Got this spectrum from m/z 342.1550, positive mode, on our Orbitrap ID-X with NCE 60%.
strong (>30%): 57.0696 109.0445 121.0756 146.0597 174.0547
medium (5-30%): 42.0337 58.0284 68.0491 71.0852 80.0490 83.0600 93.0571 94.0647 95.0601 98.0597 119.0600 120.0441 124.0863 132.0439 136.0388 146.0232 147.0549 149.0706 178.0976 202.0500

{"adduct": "[M+H]+", "formula": "C17H19N5O3", "smiles": "CN1C(=O)CC(C(=O)Nc2cccc(C(N)=O)c2)C1c1ccnn1C"}
